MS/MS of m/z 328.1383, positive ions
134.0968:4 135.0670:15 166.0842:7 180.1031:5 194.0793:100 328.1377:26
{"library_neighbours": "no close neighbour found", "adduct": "[M+H]+", "formula": "C14H16F3N5O", "fragments": "194.0793 C8H11F3NO+, 166.0842 C7H11F3N+, 135.0670 C6H7N4+", "smiles": "O=C(Nc1ccnc2ccnn12)C1CCN(CC(F)(F)F)CC1", "instrument": "Bruker timsTOF Pro 2", "collision_energy": "20 eV", "ccs": "170.4"}
